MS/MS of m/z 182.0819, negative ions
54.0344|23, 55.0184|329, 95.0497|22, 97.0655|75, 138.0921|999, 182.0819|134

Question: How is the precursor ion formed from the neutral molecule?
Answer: [M-H]-
Question: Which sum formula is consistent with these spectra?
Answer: C9H13NO3
Question: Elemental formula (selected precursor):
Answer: C9H12NO3-
Question: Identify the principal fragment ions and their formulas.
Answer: 138.0921 C8H12NO-
Question: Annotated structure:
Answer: Cc1nc(CC(C)C)oc1C(=O)O
Question: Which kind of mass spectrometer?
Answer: Orbitrap ID-X
Question: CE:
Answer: NCE 15/20/60 merged
